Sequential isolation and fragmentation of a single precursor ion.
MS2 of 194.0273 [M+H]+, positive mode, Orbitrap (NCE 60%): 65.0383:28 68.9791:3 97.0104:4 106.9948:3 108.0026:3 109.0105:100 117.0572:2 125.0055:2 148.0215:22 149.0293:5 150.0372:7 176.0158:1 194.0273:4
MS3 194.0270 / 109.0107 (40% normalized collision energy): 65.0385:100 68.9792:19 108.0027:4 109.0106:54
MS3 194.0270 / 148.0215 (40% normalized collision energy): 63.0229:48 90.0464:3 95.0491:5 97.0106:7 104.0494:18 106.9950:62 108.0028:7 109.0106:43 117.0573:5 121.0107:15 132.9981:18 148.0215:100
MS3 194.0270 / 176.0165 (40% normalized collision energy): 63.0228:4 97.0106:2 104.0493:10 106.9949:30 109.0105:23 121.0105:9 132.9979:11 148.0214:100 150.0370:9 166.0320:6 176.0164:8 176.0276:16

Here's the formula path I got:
C9H8NO2S+, minus CH2O2 gives C8H6NS+
C9H8NO2S+, minus H2O gives C9H6NOS+
Q: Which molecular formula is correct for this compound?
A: C9H7NO2S
Q: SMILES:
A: Cc1nc2ccc(C(=O)O)cc2s1
